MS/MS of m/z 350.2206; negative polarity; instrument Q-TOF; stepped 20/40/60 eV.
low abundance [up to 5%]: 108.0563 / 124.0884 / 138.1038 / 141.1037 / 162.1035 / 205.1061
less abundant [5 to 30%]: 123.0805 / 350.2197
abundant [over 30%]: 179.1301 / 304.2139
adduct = [M+HCOO]-
neutral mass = 305.2216
precursor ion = C17H28N5O3-
fragments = 304.2139 C16H26N5O-, 179.1301 C9H15N4-, 138.1038 C7H12N3-, 124.0884 C6H10N3-
formula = C16H27N5O
groups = urea
smiles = n1nc(C(C)C)n2c1CCC(NC(=O)NC1CCCCC1)C2
